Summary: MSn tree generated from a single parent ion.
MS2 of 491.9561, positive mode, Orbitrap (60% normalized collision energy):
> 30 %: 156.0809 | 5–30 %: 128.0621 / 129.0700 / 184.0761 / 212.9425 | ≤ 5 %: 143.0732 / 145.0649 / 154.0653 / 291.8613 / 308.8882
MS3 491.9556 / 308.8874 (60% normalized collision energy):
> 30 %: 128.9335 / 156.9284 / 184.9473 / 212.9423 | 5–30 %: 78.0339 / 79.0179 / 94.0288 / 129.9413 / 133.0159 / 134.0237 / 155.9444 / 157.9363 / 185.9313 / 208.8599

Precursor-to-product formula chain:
C19H16Br2N3O3+, minus C12H9NO gives C7H7Br2N2O2+
Which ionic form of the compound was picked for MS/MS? [M+H]+. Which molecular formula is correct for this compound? C19H15Br2N3O3. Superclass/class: Benzenoids > Naphthalenes. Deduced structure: O=C(CNc1ccc2ccccc2c1)NN=Cc1cc(Br)c(O)c(Br)c1O. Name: Glycine, N-2-naphthalenyl-, 2-[(3,5-dibromo-2,4-dihydroxyphenyl)methylene]hydrazide.
